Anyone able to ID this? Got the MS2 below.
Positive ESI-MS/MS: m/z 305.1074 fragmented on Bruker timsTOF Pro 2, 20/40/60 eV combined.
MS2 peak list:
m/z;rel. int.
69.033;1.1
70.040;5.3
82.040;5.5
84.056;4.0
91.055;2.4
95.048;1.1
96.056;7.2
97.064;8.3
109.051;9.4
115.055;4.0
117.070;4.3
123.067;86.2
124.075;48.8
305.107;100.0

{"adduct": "[M+H]+", "formula": "C14H16N4O2S", "rdbe": "9", "groups": "aniline nitrogen, sulfonamide, benzene ring", "smiles": "O=S(=O)(c1ccc2c(c1)CCC2)N1CCCn2ncnc21"}
